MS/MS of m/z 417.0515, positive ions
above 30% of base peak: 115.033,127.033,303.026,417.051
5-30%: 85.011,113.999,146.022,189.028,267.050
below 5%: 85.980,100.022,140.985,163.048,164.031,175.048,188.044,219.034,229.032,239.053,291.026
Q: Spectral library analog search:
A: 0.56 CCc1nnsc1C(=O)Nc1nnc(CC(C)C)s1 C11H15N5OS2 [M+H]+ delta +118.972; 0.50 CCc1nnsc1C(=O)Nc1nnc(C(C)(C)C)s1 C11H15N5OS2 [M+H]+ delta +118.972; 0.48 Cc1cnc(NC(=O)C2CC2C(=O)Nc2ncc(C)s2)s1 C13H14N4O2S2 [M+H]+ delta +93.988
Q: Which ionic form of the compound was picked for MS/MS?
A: [M+H]+
Q: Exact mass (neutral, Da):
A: 416.0434
Q: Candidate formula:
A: C15H12ClF3N6OS
Q: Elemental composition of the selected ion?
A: C15H13ClF3N6OS+
Q: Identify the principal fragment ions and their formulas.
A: 146.022 C6H3F3N+; 127.033 C5H7N2S+; 115.033 C4H7N2S+
Q: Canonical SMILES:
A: c1nn(-c2ccc(C(F)(F)F)cn2)c(=O)c(Cl)c1NCCc1csc(N)n1
Q: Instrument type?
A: Bruker timsTOF Pro 2
Q: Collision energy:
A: stepped 20/40/60 eV
Q: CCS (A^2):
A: 189.6
